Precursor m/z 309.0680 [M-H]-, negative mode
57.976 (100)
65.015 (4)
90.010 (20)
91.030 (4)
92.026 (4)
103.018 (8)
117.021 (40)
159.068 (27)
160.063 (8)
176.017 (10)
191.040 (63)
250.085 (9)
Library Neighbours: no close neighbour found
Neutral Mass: 310.0749
Formula: C13H10N8S
Smiles: Cn1c(Sc2ncc(C#N)c(N)n2)nnc1-c1ccncc1
Name: 4-amino-2-{[4-methyl-5-(4-pyridinyl)-4H-1,2,4-triazol-3-yl]sulfanyl}-5-pyrimidinecarbonitrile
Instrument: Orbitrap ID-X
Collision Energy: 60% (normalized)
